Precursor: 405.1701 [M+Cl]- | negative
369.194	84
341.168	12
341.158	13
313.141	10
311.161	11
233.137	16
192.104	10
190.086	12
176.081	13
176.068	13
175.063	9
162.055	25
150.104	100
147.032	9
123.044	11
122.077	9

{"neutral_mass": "370.2005", "formula": "C20H26N4O3", "groups": "phenol; methoxy; urea; benzene ring; pyrazole", "smiles": "COc1cc(CN(C(=O)Nc2cc(C3CCC3)nn2C)C2CC2)ccc1O", "name": "3-(3-cyclobutyl-1-methyl-1H-pyrazol-5-yl)-1-cyclopropyl-1-[(4-hydroxy-3-methoxyphenyl)methyl]urea", "instrument": "Bruker timsTOF Pro 2", "collision_energy": "40 eV", "ccs": "204.3"}
